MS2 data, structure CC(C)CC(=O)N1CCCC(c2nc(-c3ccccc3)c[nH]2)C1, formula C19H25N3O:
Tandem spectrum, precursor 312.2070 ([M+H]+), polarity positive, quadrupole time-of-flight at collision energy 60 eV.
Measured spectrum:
118.0658 100
199.1235 94
171.0923 86
158.0839 65
157.0765 54
159.0920 47
91.0550 39
117.0578 15
145.0766 14
103.0552 11
195.0924 10
70.0661 10
211.1226 9
196.0994 7
184.0997 7
130.0658 6
